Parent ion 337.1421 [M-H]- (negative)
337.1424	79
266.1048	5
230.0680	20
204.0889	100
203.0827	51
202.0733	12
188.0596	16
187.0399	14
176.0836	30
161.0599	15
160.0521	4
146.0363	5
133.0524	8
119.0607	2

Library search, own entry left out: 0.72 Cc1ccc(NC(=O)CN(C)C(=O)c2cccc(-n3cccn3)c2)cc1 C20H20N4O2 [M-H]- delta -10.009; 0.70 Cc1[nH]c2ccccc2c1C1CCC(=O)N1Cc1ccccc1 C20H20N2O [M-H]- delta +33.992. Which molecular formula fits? C17H18N6O2. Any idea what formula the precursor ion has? C17H17N6O2-. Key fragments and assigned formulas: 230.0680 C10H8N5O2-; 204.0889 C9H10N5O-; 203.0827 C11H11N2O2-; 202.0733 C9H8N5O-; 188.0596 C8H6N5O-; 146.0363 C7H4N3O-; 133.0524 C6H5N4-. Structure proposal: Cc1ccc(NC(=O)CN(C)C(=O)c2cnc3c(c2)nnn3C)cc1. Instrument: Bruker timsTOF Pro 2. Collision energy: 20 eV. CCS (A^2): 188.1.
